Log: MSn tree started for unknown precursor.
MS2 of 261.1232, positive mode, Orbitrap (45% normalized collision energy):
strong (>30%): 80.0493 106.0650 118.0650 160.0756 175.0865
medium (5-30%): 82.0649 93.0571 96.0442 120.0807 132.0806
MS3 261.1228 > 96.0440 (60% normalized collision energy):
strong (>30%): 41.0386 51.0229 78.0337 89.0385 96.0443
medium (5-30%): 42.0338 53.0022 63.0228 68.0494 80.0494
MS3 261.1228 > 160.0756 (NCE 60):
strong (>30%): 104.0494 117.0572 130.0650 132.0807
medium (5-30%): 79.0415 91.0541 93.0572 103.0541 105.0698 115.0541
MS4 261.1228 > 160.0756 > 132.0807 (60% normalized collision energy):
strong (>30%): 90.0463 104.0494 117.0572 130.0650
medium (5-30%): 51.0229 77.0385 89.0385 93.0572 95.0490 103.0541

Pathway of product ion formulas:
C14H17N2O3+ -(C9H11NO2)-> C5H6NO+
C14H17N2O3+ -(C4H7NO2)-> C10H10NO+ -(CO)-> C9H10N+
Adduct: [M+H]+
Formula: C14H16N2O3
Smiles: O=C(O)C1CCC(=O)N(C2CC2)C1c1ccncc1
Name: rac-(2R,3R)-1-cyclopropyl-6-oxo-2-(pyridin-4-yl)piperidine-3-carboxylic acid
